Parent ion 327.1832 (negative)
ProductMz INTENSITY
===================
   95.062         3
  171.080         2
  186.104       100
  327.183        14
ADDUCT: [M-H]-
FORMULA: C18H24N4O2
FRAGMENTS: 186.104 C11H12N3-, 95.062 C5H7N2-
GROUPS: amide, primary amine, benzene ring, pyrazole
SMILES: Cc1cc(C)n(-c2cccc(NC(=O)C(N)C3CCOCC3)c2)n1
INSTRUMENT: Bruker timsTOF Pro 2
COLLISION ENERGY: 40 eV
CCS: 189.2
